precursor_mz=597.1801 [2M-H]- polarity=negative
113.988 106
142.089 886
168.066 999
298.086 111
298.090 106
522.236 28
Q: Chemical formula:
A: C12H17N3O4S
Q: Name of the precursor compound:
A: 4-{[(5-methoxy-1,3-thiazol-2-yl)carbamoyl]amino}cyclohexane-1-carboxylic acid
Q: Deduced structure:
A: COc1cnc(NC(=O)NC2CCC(C(=O)O)CC2)s1
Q: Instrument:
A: Bruker timsTOF Pro 2
Q: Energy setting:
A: 20/40/60 eV combined
Q: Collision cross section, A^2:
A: 246.4
